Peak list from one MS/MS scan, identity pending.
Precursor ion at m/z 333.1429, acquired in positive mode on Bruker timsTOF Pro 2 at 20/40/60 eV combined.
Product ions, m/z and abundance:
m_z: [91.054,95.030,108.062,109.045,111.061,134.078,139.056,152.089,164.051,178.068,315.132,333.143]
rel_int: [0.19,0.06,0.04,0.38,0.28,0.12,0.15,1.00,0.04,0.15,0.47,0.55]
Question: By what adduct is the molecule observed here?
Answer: [M+H]+
Question: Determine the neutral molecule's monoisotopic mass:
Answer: 332.1348
Question: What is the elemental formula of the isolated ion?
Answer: C15H20F3N2O3+
Question: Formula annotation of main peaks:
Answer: 315.132 C15H18F3N2O2+, 178.068 C7H10F2NO2+, 152.089 C6H12F2NO+, 134.078 C6H10F2N+, 111.061 C7H8F+, 109.045 C7H6F+, 95.030 C6H4F+, 91.054 C7H7+
Question: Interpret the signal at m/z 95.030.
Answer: C6H4F+
Question: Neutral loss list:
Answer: H2O (water) to 315.132
Question: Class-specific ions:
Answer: 109.045 = fluorobenzyl; 91.054 = benzyl/tropylium
Question: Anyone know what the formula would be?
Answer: C15H19F3N2O3
Question: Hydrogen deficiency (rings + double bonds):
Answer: 6
Question: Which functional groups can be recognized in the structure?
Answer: alcohol, urea, benzene ring, morpholine, aryl fluoride
Question: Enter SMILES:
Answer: CC1(C(F)F)CN(C(=O)NCc2ccc(CO)c(F)c2)CCO1
